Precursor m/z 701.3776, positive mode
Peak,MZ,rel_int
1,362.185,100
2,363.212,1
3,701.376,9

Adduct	[2M+Na]+
Formula	C20H25N3O2
Precursor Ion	C40H50N6NaO4+
Fragments	362.185 C20H25N3NaO2+
Instrument	Bruker timsTOF Pro 2
Collision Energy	20 eV
Ccs	260.8
